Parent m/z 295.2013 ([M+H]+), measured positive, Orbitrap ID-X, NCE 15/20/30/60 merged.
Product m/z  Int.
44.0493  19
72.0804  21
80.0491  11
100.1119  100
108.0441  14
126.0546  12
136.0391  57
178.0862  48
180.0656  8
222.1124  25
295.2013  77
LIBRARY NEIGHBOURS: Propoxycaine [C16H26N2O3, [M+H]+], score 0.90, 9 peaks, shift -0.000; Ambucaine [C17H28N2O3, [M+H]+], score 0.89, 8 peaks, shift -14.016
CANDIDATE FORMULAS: C14H28F2N2S (-0.3 ppm), C16H26N2O3 (-1.1 ppm), C10H27N6O2P (+2.4 ppm), C9H26N8OS (-3.4 ppm), C9H23FN8O2 (+4.2 ppm); 8 CHNOPSFCl formulas within 5 ppm
FORMULA: C16H26N2O3
FRAGMENTS: 178.0862 C10H12NO2+; 136.0391 C7H6NO2+; 100.1119 C6H14N+
CLASS: Benzenoids > Benzene and substituted derivatives > Benzoic acids and derivatives
GROUPS: ester; tertiary amine; aniline nitrogen; benzene ring
SMILES: CCCOc1ccc(C(=O)OCCN(CC)CC)cc1N
NAME: proparacaine
